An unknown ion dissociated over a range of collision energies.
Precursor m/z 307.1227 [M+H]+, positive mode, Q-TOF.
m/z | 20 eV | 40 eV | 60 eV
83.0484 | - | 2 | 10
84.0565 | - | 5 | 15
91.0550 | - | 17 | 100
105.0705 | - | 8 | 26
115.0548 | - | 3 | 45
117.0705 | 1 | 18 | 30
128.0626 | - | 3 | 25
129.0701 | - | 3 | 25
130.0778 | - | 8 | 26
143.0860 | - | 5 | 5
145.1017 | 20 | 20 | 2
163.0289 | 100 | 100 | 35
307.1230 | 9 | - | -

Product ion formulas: 145.1017 C11H13+, 130.0778 C10H10+, 129.0701 C10H9+, 128.0626 C10H8+, 117.0705 C9H9+, 115.0548 C9H7+, 105.0705 C8H9+, 91.0550 C7H7+. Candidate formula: C14H18N4O2S. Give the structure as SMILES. Cn1nncc1S(=O)(=O)NC1C(c2ccccc2)C1(C)C.
